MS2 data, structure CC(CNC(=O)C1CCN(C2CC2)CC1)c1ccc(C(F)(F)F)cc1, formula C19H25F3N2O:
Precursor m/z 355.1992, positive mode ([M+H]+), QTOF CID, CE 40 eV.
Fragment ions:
|M/Z|abundance|assignment|
|---|---|---|
|82.0657|75|C5H8N+|
|112.0762|59|C6H10NO+|
|124.1125|343|C8H14N+|
|134.0967|79|C9H12N+|
|152.1074|999|C9H14NO+|
|159.0421|185|C8H6F3+|
|298.1418|79|C16H19F3NO+|
|355.1994|151|C19H26F3N2O+|
